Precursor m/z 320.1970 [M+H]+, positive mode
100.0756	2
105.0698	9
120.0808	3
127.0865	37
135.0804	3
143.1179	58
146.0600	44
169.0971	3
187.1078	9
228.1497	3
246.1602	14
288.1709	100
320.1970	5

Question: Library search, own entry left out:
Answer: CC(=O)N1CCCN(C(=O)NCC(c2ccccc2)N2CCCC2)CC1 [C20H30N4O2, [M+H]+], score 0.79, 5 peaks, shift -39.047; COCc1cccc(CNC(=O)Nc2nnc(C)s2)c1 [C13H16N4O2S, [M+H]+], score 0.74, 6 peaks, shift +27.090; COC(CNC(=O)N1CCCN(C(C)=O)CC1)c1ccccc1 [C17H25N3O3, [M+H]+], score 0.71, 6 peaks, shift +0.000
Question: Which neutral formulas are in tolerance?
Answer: C17H25N3O3 (+0.4 ppm), C10H25N9OS (-1.7 ppm), C14H26FN3O4 (-3.2 ppm); 8 CHNOPSFCl formulas within 5 ppm
Question: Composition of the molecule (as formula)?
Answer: C17H25N3O3
Question: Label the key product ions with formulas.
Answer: 288.1709 C16H22N3O2+; 246.1602 C14H20N3O+; 146.0600 C9H8NO+; 143.1179 C7H15N2O+; 127.0865 C6H11N2O+; 105.0698 C8H9+
Question: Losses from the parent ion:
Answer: CH4O (methanol) to 288.1709
Question: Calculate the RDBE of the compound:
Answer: 7
Question: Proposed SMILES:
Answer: COCc1ccccc1CNC(=O)N1CCCN(C(C)=O)CC1
Question: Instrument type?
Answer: Orbitrap ID-X
Question: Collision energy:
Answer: NCE 20%
